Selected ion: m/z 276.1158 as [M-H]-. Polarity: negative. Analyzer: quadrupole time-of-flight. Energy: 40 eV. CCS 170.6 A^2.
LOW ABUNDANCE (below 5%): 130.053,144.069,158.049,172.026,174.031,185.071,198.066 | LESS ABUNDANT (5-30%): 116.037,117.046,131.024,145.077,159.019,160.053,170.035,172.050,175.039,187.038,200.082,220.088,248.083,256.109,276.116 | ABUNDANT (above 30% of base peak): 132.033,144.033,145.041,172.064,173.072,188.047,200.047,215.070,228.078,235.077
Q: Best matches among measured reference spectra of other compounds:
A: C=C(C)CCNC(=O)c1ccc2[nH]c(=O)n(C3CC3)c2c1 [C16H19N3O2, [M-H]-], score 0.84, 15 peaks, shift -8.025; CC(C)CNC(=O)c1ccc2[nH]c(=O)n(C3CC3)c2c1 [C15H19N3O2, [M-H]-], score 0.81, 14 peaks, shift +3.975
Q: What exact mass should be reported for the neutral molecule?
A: 277.1227
Q: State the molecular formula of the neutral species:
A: C14H16FN3O2
Q: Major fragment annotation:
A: 228.078 C12H10N3O2-; 145.041 C8H5N2O-; 144.033 C8H4N2O-
Q: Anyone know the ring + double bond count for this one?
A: 8
Q: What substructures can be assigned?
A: amide; benzene ring; imidazole
Q: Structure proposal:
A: O=C(NCCCF)c1ccc2[nH]c(=O)n(C3CC3)c2c1
